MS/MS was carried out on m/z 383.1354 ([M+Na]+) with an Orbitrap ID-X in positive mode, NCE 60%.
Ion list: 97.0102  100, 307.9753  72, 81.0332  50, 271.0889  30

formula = C14H24N4O5S
precursor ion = C14H24N4NaO5S+
fragments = 81.0332 C5H5O+
smiles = COc1nn(C)cc1C(=O)NCC1(OC)CCN(S(C)(=O)=O)CC1
